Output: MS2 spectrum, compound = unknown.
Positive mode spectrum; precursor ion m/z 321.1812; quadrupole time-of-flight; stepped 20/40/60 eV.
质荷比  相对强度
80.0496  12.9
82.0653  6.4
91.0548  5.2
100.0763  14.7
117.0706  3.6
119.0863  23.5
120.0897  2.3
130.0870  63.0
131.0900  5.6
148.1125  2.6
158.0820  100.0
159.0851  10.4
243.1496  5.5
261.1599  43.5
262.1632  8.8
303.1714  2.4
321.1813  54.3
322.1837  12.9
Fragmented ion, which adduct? [M+H]+. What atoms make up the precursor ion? C17H25N2O4+. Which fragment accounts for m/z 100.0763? C5H10NO+. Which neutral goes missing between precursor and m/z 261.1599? C2H4O2. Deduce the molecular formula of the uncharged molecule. C17H24N2O4. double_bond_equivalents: 7. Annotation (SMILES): C1(C(=O)OC)CC(O)CN1CC(=O)NCCc1ccccc1C. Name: methyl (2S,4R)-4-hydroxy-1-({[2-(2-methylphenyl)ethyl]carbamoyl}methyl)pyrrolidine-2-carboxylate.
